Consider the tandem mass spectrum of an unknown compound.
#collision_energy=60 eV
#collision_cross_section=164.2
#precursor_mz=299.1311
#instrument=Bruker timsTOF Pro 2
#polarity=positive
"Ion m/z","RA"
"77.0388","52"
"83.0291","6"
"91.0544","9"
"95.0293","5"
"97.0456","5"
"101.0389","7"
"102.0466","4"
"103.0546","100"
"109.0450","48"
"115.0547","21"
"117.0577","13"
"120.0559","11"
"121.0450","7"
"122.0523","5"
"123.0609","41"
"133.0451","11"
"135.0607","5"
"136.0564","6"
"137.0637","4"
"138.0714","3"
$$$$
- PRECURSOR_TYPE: [M+H]+
- Determine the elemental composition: C16H15FN4O
- Substructure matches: amide; benzene ring; aryl fluoride
- Any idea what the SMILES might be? O=C(Cn1nnc2ccccc21)NCCc1cccc(F)c1
